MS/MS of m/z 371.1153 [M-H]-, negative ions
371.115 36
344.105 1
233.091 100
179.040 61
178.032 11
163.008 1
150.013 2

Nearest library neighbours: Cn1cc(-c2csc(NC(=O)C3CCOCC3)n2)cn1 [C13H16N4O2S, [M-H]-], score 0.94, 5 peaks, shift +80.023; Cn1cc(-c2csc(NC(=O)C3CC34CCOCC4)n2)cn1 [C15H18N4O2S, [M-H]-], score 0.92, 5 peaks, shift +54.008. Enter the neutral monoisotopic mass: 372.1232. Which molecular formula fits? C16H19F3N4OS. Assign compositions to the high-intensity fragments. 179.040 C7H7N4S-; 178.032 C9H8NOS-. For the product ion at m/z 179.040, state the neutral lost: C9H11F3O. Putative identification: N-[4-(1-methyl-1H-pyrazol-4-yl)-1,3-thiazol-2-yl]-2-[4-(trifluoromethyl)cyclohexyl]acetamide. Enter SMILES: FC(F)(F)C1CCC(CC(=O)Nc2nc(-c3cnn(C)c3)cs2)CC1. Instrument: Bruker timsTOF Pro 2. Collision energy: 40 eV. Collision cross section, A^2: 193.3.
